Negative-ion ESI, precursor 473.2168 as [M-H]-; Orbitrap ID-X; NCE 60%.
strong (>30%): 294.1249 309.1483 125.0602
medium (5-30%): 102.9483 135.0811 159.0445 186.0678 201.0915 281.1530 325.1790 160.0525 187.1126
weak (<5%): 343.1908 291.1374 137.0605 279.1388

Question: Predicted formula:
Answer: C26H34O8
Question: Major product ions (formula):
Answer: 309.1483 C20H21O3-, 294.1249 C19H18O3-, 159.0445 C10H7O2-, 135.0811 C9H11O-, 125.0602 C7H9O2-
Question: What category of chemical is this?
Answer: Steroids and steroid derivatives / Pregnane steroids
Question: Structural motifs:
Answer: carboxylic acid; ester; ketone; alcohol; steroid-type tetracycle
Question: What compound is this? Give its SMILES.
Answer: CC1CC2C(C(O)CC3(C)C2CCC3(O)C(=O)COC(=O)CCC(=O)O)C2(C)C=CC(=O)C=C12
Question: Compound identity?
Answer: Methylprednisolone hemisuccinate
